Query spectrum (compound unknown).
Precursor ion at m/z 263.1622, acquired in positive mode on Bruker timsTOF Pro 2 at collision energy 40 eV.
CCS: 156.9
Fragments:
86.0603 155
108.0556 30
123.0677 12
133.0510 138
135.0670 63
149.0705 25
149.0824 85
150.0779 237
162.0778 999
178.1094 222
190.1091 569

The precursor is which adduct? [M+H]+. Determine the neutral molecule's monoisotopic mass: 262.1542. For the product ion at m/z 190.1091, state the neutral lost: C3H7NO. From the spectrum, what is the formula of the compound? C12H18N6O. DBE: 7. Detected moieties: amide; aniline nitrogen; imidazole; pyrimidine. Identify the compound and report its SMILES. CCN(CCC(=O)NC)c1ncnc2c1ncn2C.
